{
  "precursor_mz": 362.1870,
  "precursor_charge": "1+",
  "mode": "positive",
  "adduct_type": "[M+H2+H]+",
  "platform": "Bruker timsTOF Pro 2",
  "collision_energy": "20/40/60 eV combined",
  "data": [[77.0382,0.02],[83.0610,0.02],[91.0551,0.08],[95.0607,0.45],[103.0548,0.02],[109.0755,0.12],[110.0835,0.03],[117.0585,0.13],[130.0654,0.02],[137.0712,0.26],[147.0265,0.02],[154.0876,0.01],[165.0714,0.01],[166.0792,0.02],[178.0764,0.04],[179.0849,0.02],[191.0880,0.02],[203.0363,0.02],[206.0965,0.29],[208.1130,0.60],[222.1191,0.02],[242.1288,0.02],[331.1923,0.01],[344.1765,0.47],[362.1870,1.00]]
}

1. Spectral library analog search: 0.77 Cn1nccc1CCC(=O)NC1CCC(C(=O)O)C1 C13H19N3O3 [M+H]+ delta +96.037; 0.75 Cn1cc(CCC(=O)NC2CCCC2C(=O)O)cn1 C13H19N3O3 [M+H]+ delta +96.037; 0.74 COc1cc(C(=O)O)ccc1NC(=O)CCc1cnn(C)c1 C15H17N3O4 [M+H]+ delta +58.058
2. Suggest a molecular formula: C19H22FN3O3
3. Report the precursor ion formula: C19H25FN3O3+
4. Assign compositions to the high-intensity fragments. 208.1130 C12H15FNO+; 137.0712 C7H9N2O+; 110.0835 C6H10N2+; 109.0755 C6H9N2+; 95.0607 C5H7N2+
5. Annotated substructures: amide; aniline nitrogen; benzene ring; furan; aryl fluoride
6. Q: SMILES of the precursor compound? CC(C)C(NC(=O)c1ccco1)C(=O)N1CCN(C)c2ccc(F)cc21
